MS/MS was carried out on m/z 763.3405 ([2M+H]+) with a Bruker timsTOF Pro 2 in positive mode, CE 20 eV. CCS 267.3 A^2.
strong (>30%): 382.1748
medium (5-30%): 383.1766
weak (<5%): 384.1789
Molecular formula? C19H22F3N3O2
Ring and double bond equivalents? 9
